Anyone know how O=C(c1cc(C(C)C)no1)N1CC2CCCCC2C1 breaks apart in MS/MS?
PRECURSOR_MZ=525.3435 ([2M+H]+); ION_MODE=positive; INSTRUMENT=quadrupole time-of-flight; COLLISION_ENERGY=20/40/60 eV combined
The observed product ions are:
strong: m/z 263.1761
medium: m/z 109.1017 152.1080 221.1299
weak: m/z 113.0343 126.1282
